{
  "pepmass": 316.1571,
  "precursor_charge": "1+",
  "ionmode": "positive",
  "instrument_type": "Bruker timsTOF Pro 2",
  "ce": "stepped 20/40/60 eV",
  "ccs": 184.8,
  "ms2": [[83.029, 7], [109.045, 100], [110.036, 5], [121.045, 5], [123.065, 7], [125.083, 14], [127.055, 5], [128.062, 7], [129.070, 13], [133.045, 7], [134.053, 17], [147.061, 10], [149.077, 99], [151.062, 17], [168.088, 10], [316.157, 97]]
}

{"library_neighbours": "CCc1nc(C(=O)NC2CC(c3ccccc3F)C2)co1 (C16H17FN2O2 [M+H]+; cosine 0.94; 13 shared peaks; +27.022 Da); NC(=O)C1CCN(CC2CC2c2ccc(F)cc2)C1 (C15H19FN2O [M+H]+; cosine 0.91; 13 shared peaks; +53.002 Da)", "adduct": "[M+H]+", "neutral_mass": "315.1495", "candidate_formulas": "C16H18FN5O (+0.9 ppm), C8H22FN7O3S (+3.0 ppm), C19H17N5 (+4.5 ppm), C18H21NO4 (+8.8 ppm), C16H23F2NOS (+9.5 ppm); 33 CHNOPSFCl formulas within 10 ppm", "formula": "C16H18FN5O", "fragments": "151.062 C6H7N4O+; 149.077 C10H10F+; 134.053 C9H7F+; 125.083 C5H9N4+; 109.045 C7H6F+", "diagnostic_ions": "109.045 = fluorobenzyl", "rdbe": "10", "smiles": "O=C(NC1CC(c2ccc(F)cc2)C1)N1CCn2ncnc2C1"}
